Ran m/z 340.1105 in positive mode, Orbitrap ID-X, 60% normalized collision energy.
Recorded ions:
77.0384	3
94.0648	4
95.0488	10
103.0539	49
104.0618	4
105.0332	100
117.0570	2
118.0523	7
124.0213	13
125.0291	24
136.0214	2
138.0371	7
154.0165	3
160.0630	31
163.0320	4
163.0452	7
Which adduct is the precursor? [M+H]+. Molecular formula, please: C18H17N3O2S. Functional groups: amide; thioether; benzene ring. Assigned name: N-(4-{[(5-PHENYL-1,3,4-OXADIAZOL-2-YL)METHYL]SULFANYL}PHENYL)PROPANAMIDE. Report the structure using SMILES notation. CCC(=O)Nc1ccc(SCc2nnc(-c3ccccc3)o2)cc1.
